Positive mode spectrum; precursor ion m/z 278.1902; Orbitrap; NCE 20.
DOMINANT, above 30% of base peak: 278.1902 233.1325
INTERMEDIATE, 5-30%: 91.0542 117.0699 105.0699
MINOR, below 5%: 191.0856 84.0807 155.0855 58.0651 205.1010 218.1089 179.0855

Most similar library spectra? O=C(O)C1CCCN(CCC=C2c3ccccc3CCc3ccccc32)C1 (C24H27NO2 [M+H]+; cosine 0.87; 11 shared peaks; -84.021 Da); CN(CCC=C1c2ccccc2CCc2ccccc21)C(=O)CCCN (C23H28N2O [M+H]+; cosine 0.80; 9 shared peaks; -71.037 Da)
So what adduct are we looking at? [M+H]+
Identify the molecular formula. C20H23N
What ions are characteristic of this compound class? 91.0542 = benzyl/tropylium
Tentative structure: CN(C)CCC=C1c2ccccc2CCc2ccccc21
Proper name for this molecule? amitriptyline
